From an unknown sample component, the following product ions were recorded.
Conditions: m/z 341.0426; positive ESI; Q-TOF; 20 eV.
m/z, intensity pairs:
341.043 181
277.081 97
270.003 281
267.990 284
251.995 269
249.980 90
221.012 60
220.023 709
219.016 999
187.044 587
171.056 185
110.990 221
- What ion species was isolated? [M+H]+
- Neutral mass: 340.0352
- Looking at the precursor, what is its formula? C14H14FN2O3S2+
- Which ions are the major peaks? 267.990 C11H7FNO2S2+, 249.980 C11H5FNOS2+, 220.023 C11H7FNOS+, 110.990 C5H3OS+
- Molecular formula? C14H13FN2O3S2
- Total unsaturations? 9
- Proposed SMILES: O=C(Nc1ccc(F)c(S(=O)(=O)NC2CC2)c1)c1ccsc1
- Compound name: N-[3-(cyclopropylsulfamoyl)-4-fluorophenyl]thiophene-3-carboxamide
